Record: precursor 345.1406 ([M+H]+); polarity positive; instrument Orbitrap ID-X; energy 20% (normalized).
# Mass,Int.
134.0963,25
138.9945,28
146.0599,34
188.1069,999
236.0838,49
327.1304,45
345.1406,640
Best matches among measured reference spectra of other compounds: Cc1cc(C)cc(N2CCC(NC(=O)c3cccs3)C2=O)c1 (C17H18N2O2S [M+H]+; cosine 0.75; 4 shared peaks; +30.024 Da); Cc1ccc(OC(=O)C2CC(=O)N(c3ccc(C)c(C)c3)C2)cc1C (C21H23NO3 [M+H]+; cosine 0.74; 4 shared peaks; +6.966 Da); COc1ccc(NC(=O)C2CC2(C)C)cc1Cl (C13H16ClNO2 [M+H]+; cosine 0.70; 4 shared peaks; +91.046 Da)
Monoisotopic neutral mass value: 344.1336
Which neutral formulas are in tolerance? C9H16F4N8O2 (+0.3 ppm), C13H20N4O7 (+0.4 ppm), C19H18F2N2O2 (-0.9 ppm), C10H21FN4O8 (-3.0 ppm), C12H25ClN2O7 (-5.0 ppm); 38 CHNOPSFCl formulas within 5 ppm
Predicted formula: C19H18F2N2O2
Key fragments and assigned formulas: 327.1304 C19H17F2N2O+; 188.1069 C12H14NO+; 146.0599 C9H8NO+
What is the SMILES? c1cc(C)c(C)cc1N1CCC(NC(=O)c2cc(F)cc(F)c2)C1=O
Name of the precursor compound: N-[1-(3,4-dimethylphenyl)-2-oxopyrrolidin-3-yl]-3,5-difluorobenzamide
